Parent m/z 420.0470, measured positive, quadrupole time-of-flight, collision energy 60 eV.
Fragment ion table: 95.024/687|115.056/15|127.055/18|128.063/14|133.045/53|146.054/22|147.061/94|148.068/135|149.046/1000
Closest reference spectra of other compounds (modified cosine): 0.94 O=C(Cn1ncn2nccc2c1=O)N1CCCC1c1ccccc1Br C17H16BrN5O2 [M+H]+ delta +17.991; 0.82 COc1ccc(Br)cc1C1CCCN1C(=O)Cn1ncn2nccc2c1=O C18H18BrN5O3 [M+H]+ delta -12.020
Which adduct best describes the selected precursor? [M+H]+
From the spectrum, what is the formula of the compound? C17H15BrFN5O2
In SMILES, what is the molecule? O=C(Cn1ncn2nccc2c1=O)N1CCCC1c1ccc(Br)c(F)c1
